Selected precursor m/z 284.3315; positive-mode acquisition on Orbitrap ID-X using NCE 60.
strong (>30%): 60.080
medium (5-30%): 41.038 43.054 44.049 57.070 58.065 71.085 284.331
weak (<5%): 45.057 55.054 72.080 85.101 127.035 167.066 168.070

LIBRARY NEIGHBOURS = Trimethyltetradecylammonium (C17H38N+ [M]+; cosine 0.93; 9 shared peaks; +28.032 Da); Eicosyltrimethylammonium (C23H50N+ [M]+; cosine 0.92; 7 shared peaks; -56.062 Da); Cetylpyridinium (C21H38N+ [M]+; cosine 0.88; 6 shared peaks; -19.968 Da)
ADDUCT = [M]+
FORMULA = C19H42N+
DIAGNOSTIC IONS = 60.080 = protonated trimethylamine, 58.065 = dimethyliminium, 57.070 = butyl cation
CLASS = Quaternary ammonium salts
NP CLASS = Fatty acids / Fatty acyls
GROUPS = quaternary ammonium; long alkyl chain
SMILES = C[N+](C)(C)CCCCCCCCCCCCCCCC
NAME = cetrimonium
REPORTED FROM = Streptomyces mobaraensis
